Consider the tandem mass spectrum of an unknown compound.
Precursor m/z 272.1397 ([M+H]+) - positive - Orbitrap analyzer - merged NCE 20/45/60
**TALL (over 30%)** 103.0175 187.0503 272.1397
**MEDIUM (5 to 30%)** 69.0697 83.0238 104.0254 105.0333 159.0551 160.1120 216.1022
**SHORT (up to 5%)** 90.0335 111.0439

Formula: C15H17N3O2
Smiles: Cc1noc(-c2ccc(C(=O)N3CCCCC3)cc2)n1
